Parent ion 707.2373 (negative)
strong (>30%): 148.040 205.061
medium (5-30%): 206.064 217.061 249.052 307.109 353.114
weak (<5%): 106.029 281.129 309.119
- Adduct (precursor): [2M-H]-
- Assigned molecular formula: C19H18N2O5
- Major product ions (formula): 353.114 C19H17N2O5-, 307.109 C18H15N2O3-, 249.052 C11H9N2O5-, 217.061 C11H9N2O3-, 205.061 C10H9N2O3-, 148.040 C8H6NO2-, 106.029 C6H4NO-
- Structure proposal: C(Cc1ccccc1)N(CC(=O)O)C(=O)c1ccc2c(c1)NC(=O)CO2
- Instrument: Bruker timsTOF Pro 2
- Collision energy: 60 eV
- Collision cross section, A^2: 265.2
